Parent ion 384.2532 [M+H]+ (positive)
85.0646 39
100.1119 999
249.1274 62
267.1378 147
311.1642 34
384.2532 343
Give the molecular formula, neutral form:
C24H33NO3
Ontology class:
Naphthalenes
Best-matching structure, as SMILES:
CCN(CC)CCOC(=O)C(Cc1cccc2ccccc12)CC1CCCO1
Which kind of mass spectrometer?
Orbitrap ID-X
Which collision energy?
NCE 20
